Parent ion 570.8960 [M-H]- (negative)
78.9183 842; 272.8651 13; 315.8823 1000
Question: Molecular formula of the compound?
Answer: C16H8Br2F6N6O
Question: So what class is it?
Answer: Tetrazoles
Question: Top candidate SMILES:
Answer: O=C(Nc1cc(C(F)(F)F)cc(C(F)(F)F)c1)Nc1c(Br)cc(Br)cc1-c1nn[nH]n1
Question: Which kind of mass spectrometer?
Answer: Orbitrap ID-X
Question: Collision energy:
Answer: merged NCE 15/20/60
